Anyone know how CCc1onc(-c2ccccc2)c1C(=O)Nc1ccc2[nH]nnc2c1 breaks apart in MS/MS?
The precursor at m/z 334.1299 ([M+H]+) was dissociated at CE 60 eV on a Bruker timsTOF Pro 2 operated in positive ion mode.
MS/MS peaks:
s [over 30%]: m/z 77.039 [C6H5+] 78.034 [C5H4N+] 105.045 [C6H5N2+] 106.029 [C6H4NO+] 116.050 [C8H6N+] 161.047 [C7H5N4O+]
m [5 to 30%]: m/z 63.023 79.029 80.050 [C5H6N+] 89.039 90.034 [C6H4N+] 133.040 144.045 [C9H6NO+]
w [up to 5%]: m/z 91.055 104.051 107.062 118.065 [C8H8N+] 119.049 135.067 [C6H7N4+] 181.076 [C12H9N2+]
CCS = 186.4
